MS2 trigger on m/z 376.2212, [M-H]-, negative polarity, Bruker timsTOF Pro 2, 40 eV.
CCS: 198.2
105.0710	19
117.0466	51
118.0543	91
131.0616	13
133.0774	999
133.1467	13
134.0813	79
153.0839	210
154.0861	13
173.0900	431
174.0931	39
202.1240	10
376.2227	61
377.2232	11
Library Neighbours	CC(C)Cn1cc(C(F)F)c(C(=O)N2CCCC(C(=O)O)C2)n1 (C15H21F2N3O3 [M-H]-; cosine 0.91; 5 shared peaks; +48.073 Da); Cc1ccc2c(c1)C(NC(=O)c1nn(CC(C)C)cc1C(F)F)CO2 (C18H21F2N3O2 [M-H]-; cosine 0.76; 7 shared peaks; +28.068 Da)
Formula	C21H29F2N3O
Precursor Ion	C21H28F2N3O-
Fragments	173.0900 C8H11F2N2-, 153.0839 C8H10FN2-, 133.0774 C8H9N2-
Rdbe	8
Smiles	CC(C)Cn1cc(C(F)F)c(C(=O)Nc2c(C(C)C)cccc2C(C)C)n1
